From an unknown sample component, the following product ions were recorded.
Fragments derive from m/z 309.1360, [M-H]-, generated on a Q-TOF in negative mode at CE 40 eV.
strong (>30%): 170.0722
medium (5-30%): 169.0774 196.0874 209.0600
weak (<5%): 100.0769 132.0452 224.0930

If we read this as [M-H]-, the neutral should be 309.1360 + 1.0073 = 310.1433 Da.
formula_candidates=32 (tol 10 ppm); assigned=C17H18N4O2; error=+1.0 ppm; rdbe=11
The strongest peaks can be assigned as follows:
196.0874 C12H10N3-, loss of C5H7NO2
170.0722 C10H8N3-, loss of C7H9NO2
169.0774 C11H9N2-, loss of C6H8N2O2
Annotation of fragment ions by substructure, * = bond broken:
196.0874 *CC(*)Nc1ccnc(-c2ccccc2)n1
170.0722 *Nc1ccnc(-c2ccccc2)n1
Top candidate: 3-[(2-phenylpyrimidin-4-yl)amino]-1-(propan-2-yl)pyrrolidine-2,5-dione, C17H18N4O2, SMILES c1cccc(-c2nccc(NC3CC(=O)N(C(C)C)C3=O)n2)c1
